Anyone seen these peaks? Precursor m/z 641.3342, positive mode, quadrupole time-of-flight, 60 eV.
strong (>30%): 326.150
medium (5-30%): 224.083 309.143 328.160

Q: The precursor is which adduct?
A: [2M+H]+
Q: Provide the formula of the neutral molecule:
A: C16H21FN4O2
Q: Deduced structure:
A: CN1C(=O)CCC1C(=O)N1CCCN(c2ncccc2F)CC1
